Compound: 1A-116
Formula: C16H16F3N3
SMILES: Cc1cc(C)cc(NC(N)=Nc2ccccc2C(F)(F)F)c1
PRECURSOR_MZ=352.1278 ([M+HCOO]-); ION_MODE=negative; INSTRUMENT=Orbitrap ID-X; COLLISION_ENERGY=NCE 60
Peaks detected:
44.9978  40%, 120.0252  2%, 120.0815  3% "C8H10N-"
125.0142  3%, 140.0313  3%, 145.0205  3% "C8H2FN2-"
145.0768  100% "C9H9N2-", 160.0375  19%, 165.0265  4% "C8H3F2N2-"
185.0327  43% "C8H4F3N2-"
